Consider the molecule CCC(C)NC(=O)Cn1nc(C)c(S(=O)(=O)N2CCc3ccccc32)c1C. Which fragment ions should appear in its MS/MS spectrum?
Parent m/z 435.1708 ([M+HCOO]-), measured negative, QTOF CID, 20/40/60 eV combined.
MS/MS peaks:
**s, > 30 %** 290.0974 [C14H16N3O2S-]	389.1658 [C19H25N4O3S-]
**m, 5–30 %** 107.0623 [C6H7N2-]	108.0700 [C6H8N2-]	109.0776 [C6H9N2-]	171.0240	172.0315 [C6H8N2O2S-]	173.0402	272.1059 [C11H18N3O3S-]
